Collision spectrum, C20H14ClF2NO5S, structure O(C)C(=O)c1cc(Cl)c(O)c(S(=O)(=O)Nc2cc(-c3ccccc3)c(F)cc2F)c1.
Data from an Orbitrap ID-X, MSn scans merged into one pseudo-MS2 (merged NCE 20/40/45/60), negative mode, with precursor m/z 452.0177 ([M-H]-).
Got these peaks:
large (above 30% of base peak): 155.9983, 183.9930, 452.0160 [C20H13ClF2NO5S-] | medium (5-30%): 65.0031, 124.0164, 125.9877 [C6H3ClO-], 185.0008, 199.9878
